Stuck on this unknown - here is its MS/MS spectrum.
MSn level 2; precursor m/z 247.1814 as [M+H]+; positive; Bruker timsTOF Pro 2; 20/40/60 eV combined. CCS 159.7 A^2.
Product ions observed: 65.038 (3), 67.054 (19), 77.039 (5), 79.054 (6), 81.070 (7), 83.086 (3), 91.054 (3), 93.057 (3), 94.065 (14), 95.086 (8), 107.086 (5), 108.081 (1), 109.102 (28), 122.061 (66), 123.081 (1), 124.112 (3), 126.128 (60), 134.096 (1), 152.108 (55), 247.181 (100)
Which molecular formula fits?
C15H22N2O
What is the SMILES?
Cc1cc(C)c(C(=O)N2CC3CCCCC3C2)[nH]1
